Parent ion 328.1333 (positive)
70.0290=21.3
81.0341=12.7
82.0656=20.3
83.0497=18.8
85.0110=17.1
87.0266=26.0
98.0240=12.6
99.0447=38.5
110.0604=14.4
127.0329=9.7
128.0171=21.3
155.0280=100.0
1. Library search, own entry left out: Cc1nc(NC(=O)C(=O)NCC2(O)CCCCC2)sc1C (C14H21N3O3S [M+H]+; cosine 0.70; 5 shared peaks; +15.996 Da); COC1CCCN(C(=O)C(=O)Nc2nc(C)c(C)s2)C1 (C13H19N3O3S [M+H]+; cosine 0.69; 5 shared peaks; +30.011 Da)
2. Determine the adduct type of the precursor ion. [M+H]+
3. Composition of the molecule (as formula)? C14H21N3O4S
4. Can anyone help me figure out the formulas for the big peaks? 155.0280 C6H7N2OS+, 99.0447 C5H7O2+, 83.0497 C5H7O+, 82.0656 C5H8N+, 70.0290 C3H4NO+
5. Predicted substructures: ester, alcohol, urea, piperidine, thiazole
6. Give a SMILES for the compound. CCOC(=O)C1(O)CCN(C(=O)Nc2nc(C)c(C)s2)CC1
7. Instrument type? Bruker timsTOF Pro 2
8. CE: 60 eV
9. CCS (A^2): 182.2
